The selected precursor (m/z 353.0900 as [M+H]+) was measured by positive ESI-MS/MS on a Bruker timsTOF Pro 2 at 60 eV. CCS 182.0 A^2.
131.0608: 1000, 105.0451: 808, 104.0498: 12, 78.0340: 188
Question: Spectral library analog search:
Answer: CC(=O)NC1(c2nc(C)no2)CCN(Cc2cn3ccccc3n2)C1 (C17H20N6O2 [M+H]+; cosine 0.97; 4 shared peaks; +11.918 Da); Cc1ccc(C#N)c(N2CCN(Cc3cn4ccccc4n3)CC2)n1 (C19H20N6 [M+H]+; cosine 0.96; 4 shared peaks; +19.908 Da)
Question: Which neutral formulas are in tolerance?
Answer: C12H18FN2O7P (-2.4 ppm), C18H16N4S2 (+3.1 ppm), C17H13ClN6O (-3.4 ppm), C10H15ClF2N8S (+8.6 ppm), C11H21N4O3PS2 (+9.8 ppm); 127 CHNOPSFCl formulas within 10 ppm
Question: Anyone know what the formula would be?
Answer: C18H16N4S2
Question: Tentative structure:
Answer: c1ccn2cc(CSc3ncnc4sc5c(c34)CCCC5)nc2c1
